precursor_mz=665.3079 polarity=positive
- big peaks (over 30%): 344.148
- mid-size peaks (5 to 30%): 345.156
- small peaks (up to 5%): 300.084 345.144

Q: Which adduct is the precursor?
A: [2M+Na]+
Q: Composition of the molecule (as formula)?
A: C18H19N5O
Q: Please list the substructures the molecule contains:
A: urea; benzene ring; pyridine
Q: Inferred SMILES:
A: CC1CC1C(NC(=O)Nc1nnc2ccccn12)c1ccccc1
Q: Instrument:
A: Bruker timsTOF Pro 2
Q: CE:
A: 20 eV
Q: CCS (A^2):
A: 266.9
